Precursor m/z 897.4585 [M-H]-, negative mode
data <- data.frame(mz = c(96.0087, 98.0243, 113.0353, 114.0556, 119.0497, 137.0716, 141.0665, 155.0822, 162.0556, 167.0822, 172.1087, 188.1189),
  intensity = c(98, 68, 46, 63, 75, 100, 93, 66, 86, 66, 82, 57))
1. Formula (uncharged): C41H62N12O11
2. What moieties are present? carboxylic acid; amide; phenol; primary amine; guanidine; benzene ring; pyrrolidine
3. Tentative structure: CCC(C)C(NC(=O)C(Cc1ccc(O)cc1)NC(=O)C(NC(=O)C(CCCN=C(N)N)NC(=O)C(N)CC(=O)O)C(C)C)C(=O)NC(Cc1cnc[nH]1)C(=O)N1CCCC1C(=O)O
4. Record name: Angiotensin (1-7)
5. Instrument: Orbitrap ID-X
6. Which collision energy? NCE 60%
